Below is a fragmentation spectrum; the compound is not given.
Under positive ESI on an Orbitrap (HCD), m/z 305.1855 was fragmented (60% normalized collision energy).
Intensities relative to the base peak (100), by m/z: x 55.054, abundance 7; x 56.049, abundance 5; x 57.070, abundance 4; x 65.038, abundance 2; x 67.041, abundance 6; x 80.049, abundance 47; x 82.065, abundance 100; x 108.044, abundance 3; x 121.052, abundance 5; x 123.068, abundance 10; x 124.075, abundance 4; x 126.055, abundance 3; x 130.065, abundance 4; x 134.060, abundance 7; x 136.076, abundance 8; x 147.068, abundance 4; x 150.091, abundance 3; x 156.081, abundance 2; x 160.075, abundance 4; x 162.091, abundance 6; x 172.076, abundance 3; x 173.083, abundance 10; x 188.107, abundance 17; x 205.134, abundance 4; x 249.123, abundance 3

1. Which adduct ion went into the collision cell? [M+H]+
2. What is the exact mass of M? 304.1787
3. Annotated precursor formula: C17H25N2O3+
4. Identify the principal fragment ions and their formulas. 188.107 C12H14NO+; 82.065 C5H8N+; 80.049 C5H6N+
5. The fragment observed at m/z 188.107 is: C12H14NO+
6. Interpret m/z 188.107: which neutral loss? C5H11NO2
7. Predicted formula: C17H24N2O3
8. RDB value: 7
9. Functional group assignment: methoxy; aniline nitrogen; carbamate; benzene ring; piperazine; pyrrolidine
10. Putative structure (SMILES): COc1ccccc1N1CC2CC1CN2C(=O)OC(C)(C)C
